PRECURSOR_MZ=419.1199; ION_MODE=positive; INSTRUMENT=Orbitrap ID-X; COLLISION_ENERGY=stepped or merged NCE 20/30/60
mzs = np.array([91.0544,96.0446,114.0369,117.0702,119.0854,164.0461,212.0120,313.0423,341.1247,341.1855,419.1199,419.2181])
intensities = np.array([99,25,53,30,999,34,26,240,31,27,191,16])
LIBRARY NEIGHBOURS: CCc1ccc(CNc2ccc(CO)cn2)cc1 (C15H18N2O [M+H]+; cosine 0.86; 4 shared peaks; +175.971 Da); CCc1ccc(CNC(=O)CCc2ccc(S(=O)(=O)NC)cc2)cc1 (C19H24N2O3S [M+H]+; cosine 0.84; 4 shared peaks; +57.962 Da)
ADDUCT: [M+H]+
FORMULA: C19H22N4O3S2
FRAGMENTS: 313.0423 C11H13N4O3S2+; 119.0854 C9H11+; 117.0702 C9H9+; 91.0544 C7H7+
DIAGNOSTIC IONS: 91.0544 = benzyl/tropylium
SMILES: c1cc(S(=O)(=O)N2CCSCC2)cn2c(=O)n(Cc3cc(C)ccc3C)nc12
